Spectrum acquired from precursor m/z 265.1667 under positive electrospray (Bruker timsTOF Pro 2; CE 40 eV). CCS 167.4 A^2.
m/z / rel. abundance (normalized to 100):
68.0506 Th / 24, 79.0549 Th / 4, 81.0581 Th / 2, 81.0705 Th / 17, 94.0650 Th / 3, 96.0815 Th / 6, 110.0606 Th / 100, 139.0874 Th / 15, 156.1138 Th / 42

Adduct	[M+H]+
Neutral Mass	264.1586
Precursor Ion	C13H21N4O2+
Fragments	156.1138 C7H14N3O+; 110.0606 C6H8NO+; 68.0506 C4H6N+
Formula	C13H20N4O2
Rdbe	6
Groups	aniline nitrogen
Smiles	Cc1noc(C)c1CNc1nnc(CCC(C)C)o1
